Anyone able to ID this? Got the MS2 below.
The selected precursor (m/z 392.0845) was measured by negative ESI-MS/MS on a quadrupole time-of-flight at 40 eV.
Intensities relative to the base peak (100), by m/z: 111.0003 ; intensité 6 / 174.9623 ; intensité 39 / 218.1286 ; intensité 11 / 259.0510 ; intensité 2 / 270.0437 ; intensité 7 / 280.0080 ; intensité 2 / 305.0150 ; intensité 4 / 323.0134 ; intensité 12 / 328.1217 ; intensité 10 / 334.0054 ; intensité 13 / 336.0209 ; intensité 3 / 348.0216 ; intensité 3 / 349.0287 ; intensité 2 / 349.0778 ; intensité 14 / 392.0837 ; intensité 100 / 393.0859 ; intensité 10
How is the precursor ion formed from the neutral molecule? [M-H]-. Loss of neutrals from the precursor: CHNO (isocyanic acid) to 349.0778. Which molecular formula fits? C18H20ClN3O3S. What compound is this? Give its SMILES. NC(=O)c1cc(N2CCCCC2)ccc1NS(=O)(=O)c1ccc(Cl)cc1.
